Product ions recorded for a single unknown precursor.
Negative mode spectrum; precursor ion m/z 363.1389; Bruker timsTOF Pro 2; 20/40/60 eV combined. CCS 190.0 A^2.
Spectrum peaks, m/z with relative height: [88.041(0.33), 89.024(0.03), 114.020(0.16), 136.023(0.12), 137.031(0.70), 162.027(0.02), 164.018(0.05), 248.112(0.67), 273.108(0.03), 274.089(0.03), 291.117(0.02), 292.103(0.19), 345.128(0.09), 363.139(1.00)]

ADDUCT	[M-H]-
FORMULA	C18H24N2O4S
NAME	1-carbamoylethyl 2-cyclohexaneamido-4H,5H,6H-cyclopenta[b]thiophene-3-carboxylate
SMILES	CC(OC(=O)c1c(NC(=O)C2CCCCC2)sc2c1CCC2)C(N)=O
